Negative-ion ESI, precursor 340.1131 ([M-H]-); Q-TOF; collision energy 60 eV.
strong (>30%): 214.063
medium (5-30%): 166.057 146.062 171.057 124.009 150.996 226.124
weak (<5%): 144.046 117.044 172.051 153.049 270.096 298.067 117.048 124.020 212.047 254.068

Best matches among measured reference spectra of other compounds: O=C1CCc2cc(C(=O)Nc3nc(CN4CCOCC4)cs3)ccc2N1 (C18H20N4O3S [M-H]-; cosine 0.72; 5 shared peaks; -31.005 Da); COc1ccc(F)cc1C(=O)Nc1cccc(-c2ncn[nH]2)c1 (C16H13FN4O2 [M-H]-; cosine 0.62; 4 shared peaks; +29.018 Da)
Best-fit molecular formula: C18H19N3O2S
PRECURSOR_FORMULA: C18H18N3O2S-
Identify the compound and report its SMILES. CC1CCc2nc(NC(=O)c3ccc4c(c3)CCC(=O)N4)sc2C1
Compound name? N-(6-methyl-4,5,6,7-tetrahydro-1,3-benzothiazol-2-yl)-2-oxo-1,2,3,4-tetrahydroquinoline-6-carboxamide
